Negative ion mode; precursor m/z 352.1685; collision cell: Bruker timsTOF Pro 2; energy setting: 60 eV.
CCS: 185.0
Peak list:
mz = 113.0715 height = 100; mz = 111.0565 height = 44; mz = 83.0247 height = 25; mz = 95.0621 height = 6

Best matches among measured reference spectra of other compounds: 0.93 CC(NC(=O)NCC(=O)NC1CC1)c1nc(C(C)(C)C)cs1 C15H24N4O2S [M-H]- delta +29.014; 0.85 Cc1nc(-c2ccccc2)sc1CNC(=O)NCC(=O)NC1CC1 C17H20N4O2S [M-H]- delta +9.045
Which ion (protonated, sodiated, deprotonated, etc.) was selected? [M+HCOO]-
Formulas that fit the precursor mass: C17H26NO2P (+0.6 ppm), C16H22FN3O2 (+2.3 ppm), C14H27FNO3P (-3.1 ppm), C19H21N3O (+6.0 ppm); 15 CHNOPSFCl formulas within 10 ppm
Formula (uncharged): C16H22FN3O2
Note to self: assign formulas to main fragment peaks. 113.0715 C5H9N2O-, 111.0565 C5H7N2O-, 83.0247 C3H3N2O-
Which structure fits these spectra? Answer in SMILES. C(C)(C)(CNC(=O)NCC(=O)NC1CC1)c1ccc(F)cc1
Q: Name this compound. N-cyclopropyl-2-({[2-(4-fluorophenyl)-2-methylpropyl]carbamoyl}amino)acetamide
